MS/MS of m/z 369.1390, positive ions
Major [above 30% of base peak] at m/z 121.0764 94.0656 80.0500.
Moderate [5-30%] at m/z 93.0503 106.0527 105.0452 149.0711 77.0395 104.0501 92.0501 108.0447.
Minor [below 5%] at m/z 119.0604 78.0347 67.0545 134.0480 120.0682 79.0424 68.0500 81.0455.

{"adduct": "[M+H]+", "formula": "C19H20N4O2S", "precursor_ion": "C19H21N4O2S+", "fragments": "121.0764 C7H9N2+; 106.0527 C6H6N2+; 105.0452 C6H5N2+", "diagnostic_ions": "77.0395 = phenyl", "rdbe": "12", "groups": "amide; benzene ring; pyrazole; thiazole", "smiles": "s1cc(-c2ccccc2OCC)nc1NC(=O)c1cn(C)nc1C1CC1", "name": "3-cyclopropyl-N-[4-(2-ethoxyphenyl)-1,3-thiazol-2-yl]-1-methyl-1H-pyrazole-4-carboxamide", "instrument": "Bruker timsTOF Pro 2", "collision_energy": "60 eV", "ccs": "188.5"}
